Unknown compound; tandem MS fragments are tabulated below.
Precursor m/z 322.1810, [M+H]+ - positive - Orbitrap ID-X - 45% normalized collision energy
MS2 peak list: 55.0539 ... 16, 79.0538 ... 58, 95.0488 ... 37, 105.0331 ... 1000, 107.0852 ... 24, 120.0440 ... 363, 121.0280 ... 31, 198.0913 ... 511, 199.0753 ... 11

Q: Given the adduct [M+H]+, what is the neutral mass? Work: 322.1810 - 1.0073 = 321.1737 Da.
Got 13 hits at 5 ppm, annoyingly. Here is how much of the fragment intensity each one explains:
C18H24FNO3 -0.9 ppm, 75%
C13H25ClFN5O +1.7 ppm, 32%
C21H23NO2 +2.6 ppm, 75%
Equal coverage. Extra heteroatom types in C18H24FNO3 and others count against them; C21H23NO2 stands (+2.6 ppm, RDBE 11).
Fragment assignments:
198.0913 C13H12NO+, loss of C8H12O
120.0440 C7H6NO+, loss of C14H18O
105.0331 C7H5O+, loss of C14H19NO; benzoyl
95.0488 C6H7O+, loss of C15H17NO
79.0538 C6H7+, loss of C15H17NO2
Substructures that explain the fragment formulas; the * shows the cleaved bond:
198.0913 *Nc1ccc(C(=O)c2ccccc2)cc1
105.0331 *C(=O)c1ccccc1
79.0538 *c1ccccc1
In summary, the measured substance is c1cccc(C(=O)c2ccc(NC(=O)CCC3CCCC3)cc2)c1, of composition C21H23NO2.
